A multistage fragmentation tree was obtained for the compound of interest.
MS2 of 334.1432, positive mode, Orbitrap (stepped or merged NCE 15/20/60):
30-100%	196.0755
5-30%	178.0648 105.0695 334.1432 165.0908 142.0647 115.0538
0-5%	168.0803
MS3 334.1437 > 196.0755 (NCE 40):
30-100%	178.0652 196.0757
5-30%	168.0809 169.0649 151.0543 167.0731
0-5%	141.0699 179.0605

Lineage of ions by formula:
C21H20NO3+ -(C8H10O2)-> C13H10NO+
1. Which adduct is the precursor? [M+H]+
2. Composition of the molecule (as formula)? C21H19NO3
3. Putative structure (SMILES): O=C1CC(c2ccc(OC)cc2OC)c2c(ccc3ccccc23)N1
